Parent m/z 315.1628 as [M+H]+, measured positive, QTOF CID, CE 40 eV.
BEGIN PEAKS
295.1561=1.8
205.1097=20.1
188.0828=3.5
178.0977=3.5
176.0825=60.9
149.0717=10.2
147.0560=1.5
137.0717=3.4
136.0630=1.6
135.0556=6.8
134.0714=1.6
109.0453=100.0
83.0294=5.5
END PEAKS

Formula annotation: C17H19FN4O
Precursor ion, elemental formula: C17H20FN4O+
What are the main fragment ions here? 205.1097 C10H13N4O+; 188.0828 C10H10N3O+; 178.0977 C9H12N3O+; 176.0825 C9H10N3O+; 149.0717 C8H9N2O+; 109.0453 C7H6F+
Structure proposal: Cc1oc2nc(CN(C)Cc3ccc(F)cc3)nc(N)c2c1C
